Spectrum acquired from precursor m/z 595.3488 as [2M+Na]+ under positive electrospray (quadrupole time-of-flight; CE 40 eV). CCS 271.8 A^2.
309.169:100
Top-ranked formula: C16H22N4O. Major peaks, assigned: 309.169 C16H22N4NaO+.
